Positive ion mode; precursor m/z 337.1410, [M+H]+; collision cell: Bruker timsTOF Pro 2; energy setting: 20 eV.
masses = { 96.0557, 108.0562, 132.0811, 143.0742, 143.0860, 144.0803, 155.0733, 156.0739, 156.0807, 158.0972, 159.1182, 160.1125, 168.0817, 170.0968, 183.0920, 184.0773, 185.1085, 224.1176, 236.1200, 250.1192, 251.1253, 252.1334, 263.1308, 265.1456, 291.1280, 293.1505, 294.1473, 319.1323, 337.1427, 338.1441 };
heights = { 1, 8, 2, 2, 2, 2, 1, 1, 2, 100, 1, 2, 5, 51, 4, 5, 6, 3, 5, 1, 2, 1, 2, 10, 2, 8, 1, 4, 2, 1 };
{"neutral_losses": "H2O (water) to 319.1323, CO2 (carbon dioxide) to 293.1505", "formula": "C17H16N6O2", "smiles": "Cc1c(C(=O)O)nnn1-c1cccc2c1CCN(c1cnccn1)C2"}
